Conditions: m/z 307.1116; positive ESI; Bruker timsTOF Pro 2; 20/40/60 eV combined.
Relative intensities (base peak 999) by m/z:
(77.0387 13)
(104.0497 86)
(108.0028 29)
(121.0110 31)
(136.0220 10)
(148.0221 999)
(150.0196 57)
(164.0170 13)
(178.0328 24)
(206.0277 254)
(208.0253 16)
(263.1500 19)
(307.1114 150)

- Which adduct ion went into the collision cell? [M+H]+
- Neutral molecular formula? C15H18N2O3S
- SMILES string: CC1COCCN1C(=O)COCc1nc2ccccc2s1
